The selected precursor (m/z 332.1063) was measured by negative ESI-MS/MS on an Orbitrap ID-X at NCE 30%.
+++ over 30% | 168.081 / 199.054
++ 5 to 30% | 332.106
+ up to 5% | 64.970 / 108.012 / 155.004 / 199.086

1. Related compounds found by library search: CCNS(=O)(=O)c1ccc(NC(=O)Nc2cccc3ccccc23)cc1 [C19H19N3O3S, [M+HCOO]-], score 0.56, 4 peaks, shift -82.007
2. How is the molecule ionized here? [M-H]-
3. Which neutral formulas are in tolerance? C12H23F3NO2PS (-1.0 ppm), C19H15F4N (-1.5 ppm), C16H19N3O3S (-3.4 ppm); 32 CHNOPSFCl formulas within 5 ppm
4. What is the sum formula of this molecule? C16H19N3O3S
5. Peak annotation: 108.012 C2H6NO2S-
6. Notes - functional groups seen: amide, aniline nitrogen, sulfonamide, benzene ring
7. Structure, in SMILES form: CN(C)S(=O)(=O)N(CC(=O)Nc1ccccc1)c1ccccc1
